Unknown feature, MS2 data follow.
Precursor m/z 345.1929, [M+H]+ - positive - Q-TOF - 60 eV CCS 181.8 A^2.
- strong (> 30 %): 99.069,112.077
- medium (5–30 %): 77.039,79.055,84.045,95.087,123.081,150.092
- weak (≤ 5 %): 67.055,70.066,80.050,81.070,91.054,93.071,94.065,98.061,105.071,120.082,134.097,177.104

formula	C18H24N4O3
smiles	CC1OCCN(Cc2noc3c2CCCC3)C1c1nc(C2CC2)no1
